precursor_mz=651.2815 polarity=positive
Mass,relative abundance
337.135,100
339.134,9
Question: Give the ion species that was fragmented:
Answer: [2M+Na]+
Question: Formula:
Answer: C18H22N2OS
Question: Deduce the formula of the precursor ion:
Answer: C36H44N4NaO2S2+
Question: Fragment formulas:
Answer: 337.135 C18H22N2NaOS+
Question: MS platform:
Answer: Bruker timsTOF Pro 2
Question: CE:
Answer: stepped 20/40/60 eV
Question: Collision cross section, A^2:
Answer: 251.8
